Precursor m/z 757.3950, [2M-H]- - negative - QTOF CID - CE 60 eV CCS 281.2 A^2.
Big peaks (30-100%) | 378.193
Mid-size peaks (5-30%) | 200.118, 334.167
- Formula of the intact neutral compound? C21H25N5O2
- Determine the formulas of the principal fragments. 378.193 C21H24N5O2-, 334.167 C19H20N5O-, 200.118 C12H14N3-
- What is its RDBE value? 12
- Inferred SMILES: CC1Cc2c(C(=O)N3CCC(c4nc5ccccc5[nH]4)CC3)n[nH]c2C(C)O1
